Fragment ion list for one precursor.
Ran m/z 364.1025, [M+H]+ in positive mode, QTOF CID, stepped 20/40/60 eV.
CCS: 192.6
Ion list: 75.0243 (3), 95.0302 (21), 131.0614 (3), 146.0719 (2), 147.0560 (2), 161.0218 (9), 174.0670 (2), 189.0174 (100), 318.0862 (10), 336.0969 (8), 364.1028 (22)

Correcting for [M+H]+, the parent compound comes out at 364.1025 - 1.0073 = 363.0952 Da.
formula_candidates=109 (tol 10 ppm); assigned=C16H12F3N5O2; error=+2.5 ppm; rdbe=12
The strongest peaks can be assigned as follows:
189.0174 C8H4F3O2+, loss of C8H9N5
161.0218 C7H4F3O+, loss of C9H9N5O
Output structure Cc1ccc(-n2cnnn2)cc1NC(=O)c1ccc(OC(F)(F)F)cc1, formula C16H12F3N5O2.
